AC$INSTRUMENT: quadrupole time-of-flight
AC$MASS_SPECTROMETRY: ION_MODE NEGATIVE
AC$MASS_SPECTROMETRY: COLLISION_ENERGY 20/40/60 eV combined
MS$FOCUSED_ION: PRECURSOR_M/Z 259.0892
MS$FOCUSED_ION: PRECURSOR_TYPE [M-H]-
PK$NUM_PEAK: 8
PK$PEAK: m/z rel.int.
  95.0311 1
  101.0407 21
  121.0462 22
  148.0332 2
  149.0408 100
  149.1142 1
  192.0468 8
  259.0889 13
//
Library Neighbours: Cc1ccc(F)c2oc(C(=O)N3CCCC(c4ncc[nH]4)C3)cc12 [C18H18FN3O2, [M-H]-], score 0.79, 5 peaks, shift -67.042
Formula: C14H13FN2O2
Fragments: 192.0468 C10H7FNO2-, 149.0408 C9H6FO-, 121.0462 C8H6F-
Groups: amide, nitrile, benzene ring, aryl fluoride
Smiles: CC(C#N)CNC(=O)C1=Cc2cc(F)ccc2OC1
